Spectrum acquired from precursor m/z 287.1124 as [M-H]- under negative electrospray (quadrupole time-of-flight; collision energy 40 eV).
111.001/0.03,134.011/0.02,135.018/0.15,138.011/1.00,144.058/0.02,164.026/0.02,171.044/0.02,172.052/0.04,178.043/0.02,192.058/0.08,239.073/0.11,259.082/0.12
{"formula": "C12H15F3N4O", "fragments": "259.082 C10H10F3N4O-; 192.058 C9H7FN3O-; 172.052 C9H6N3O-; 138.011 C5HFN3O-; 135.018 C4H2F3N2-", "smiles": "O=C(NC1CCN(C2CC2)C1)c1nc[nH]c1C(F)(F)F"}
